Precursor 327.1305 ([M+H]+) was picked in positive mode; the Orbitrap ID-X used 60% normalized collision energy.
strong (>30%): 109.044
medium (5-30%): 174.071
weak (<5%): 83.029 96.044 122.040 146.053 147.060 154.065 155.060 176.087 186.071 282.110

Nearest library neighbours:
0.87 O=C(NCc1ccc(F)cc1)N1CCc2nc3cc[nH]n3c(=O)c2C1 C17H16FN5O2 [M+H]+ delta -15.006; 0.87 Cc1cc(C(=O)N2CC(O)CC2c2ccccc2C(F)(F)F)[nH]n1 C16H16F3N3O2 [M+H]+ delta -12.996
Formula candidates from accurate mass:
C19H16F2N2O (+0.5 ppm), C12H24FN2O3PS (+0.9 ppm), C11H20F2N4O3S (+2.5 ppm), C7H19F4N6O2P (-3.4 ppm); 26 CHNOPSFCl formulas within 5 ppm
Write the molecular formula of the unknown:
C19H16F2N2O
Give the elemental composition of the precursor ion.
C19H17F2N2O+
Which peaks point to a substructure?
109.044 = fluorobenzyl
How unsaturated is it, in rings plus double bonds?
12
Compound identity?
2-[1-(4-FLUOROPHENYL)-1H-PYRROL-2-YL]-N-[(4-FLUOROPHENYL)METHYL]ACETAMIDE
Best-matching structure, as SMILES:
O=C(Cc1cccn1-c1ccc(F)cc1)NCc1ccc(F)cc1
